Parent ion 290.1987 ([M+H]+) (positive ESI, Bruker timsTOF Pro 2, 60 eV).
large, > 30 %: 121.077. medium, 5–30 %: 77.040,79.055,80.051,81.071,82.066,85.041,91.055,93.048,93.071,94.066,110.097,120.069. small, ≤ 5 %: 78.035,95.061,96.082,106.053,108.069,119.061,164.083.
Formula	C15H23N5O
Smiles	C12(CCC1)CN(C(=O)NCCc1cnc(C)cn1)CC2N
